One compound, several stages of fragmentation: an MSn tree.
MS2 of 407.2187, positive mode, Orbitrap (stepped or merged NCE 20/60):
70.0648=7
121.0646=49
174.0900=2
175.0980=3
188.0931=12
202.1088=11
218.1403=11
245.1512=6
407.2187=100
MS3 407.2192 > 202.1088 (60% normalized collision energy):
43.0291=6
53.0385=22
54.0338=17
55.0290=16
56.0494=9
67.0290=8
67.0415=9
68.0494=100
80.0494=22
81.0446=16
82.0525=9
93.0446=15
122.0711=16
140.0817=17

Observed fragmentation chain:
C22H27N6O2+ -(C12H15NO2)-> C10H12N5+
adduct: [M+H]+
formula: C22H26N6O2
name: 1-(4-{3-CYCLOPROPYL-[1,2,4]TRIAZOLO[4,3-B]PYRIDAZIN-7-YL}PIPERAZIN-1-YL)-3-(4-METHOXYPHENYL)PROPAN-1-ONE
smiles: N1(c2cnn3c(C4CC4)nnc3c2)CCN(C(=O)CCc2ccc(OC)cc2)CC1
